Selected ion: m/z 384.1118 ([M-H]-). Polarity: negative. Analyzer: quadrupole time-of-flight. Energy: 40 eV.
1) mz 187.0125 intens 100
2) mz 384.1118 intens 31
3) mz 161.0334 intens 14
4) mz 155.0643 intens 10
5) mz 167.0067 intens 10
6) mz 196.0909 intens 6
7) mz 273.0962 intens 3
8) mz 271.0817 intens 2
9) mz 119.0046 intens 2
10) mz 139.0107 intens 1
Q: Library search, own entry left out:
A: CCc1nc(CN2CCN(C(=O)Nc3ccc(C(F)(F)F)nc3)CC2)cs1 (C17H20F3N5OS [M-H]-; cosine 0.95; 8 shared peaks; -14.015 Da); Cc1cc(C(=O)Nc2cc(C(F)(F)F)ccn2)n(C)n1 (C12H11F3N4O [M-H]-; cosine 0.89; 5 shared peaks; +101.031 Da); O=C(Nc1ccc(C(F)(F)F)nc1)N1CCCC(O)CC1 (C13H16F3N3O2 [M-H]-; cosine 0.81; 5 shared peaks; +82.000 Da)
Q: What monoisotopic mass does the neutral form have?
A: 385.1184
Q: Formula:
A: C16H18F3N5OS
Q: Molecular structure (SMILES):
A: Cc1nc(CN2CCN(C(=O)Nc3cccc(C(F)(F)F)n3)CC2)cs1
